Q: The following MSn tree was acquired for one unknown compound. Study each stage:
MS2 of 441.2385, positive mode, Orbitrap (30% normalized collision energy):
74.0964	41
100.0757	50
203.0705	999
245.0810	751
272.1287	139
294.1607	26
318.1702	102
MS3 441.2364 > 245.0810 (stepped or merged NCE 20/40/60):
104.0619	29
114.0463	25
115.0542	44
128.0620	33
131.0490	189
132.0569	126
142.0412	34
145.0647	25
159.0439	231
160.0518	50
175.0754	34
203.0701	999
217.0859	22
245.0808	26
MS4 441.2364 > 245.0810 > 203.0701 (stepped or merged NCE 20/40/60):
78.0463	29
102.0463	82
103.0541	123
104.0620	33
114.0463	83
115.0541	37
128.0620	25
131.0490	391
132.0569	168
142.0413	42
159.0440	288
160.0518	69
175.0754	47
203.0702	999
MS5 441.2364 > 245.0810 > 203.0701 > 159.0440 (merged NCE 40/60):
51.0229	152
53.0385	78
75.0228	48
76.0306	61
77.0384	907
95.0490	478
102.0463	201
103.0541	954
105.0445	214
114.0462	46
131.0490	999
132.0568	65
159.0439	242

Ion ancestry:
C25H33N2O5+ -(C11H20N2O)-> C14H13O4+ -(C2H2O)-> C12H11O3+ -(C2H4O)-> C10H7O2+
Adduct	[M+H]+
Formula	C25H32N2O5
Smiles	CCN(CC)C(=O)C1CCC(=O)N(c2ccc(OC)cc2)C1c1ccc(OC)c(OC)c1
